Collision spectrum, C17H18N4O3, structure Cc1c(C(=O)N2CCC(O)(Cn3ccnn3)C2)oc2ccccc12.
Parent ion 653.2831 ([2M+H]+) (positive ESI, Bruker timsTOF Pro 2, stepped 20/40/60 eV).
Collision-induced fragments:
159.045 42
195.089 11
228.103 2
299.139 2
327.146 100
